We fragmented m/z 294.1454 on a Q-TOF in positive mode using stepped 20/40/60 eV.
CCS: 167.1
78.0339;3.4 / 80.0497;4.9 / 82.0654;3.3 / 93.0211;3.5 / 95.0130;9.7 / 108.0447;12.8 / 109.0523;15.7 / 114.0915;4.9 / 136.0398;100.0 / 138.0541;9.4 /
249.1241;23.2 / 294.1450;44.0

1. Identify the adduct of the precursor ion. [M+H]+
2. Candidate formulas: C14H19N3O4 (+1.9 ppm), C9H20ClN7O2 (+4.9 ppm), C8H20N7O3P (+5.5 ppm); 20 CHNOPSFCl formulas within 10 ppm
3. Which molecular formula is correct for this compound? C14H19N3O4
4. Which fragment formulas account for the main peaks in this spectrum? 249.1241 C13H17N2O3+, 136.0398 C7H6NO2+, 109.0523 C6H7NO+
5. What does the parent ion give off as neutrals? CH3NO (formamide (or NH3 + CO)) to 249.1241
6. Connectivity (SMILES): COCC1(C(N)=O)CCCN1C(=O)c1ccc(OC)nc1
